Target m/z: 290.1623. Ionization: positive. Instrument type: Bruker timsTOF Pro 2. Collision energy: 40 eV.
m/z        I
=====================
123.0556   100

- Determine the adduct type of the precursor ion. [M+H]+
- Best-fit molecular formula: C14H19N5O2
- Canonical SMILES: Cc1c(C(=O)NC2CCCC2Oc2cn[nH]c2)cnn1C
